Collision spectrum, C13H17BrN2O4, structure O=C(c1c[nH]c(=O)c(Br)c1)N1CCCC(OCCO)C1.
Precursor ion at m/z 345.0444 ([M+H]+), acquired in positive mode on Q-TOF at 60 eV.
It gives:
116.9341 100
199.9348 70 C6H3BrNO2+
171.9398 67 C5H3BrNO+
84.0811 35 C5H10N+
143.9451 16 C4H3BrN+
155.9449 9 C5H3BrN+
92.9343 3
156.9286 2 C5H2BrO+
Collision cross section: 169.5
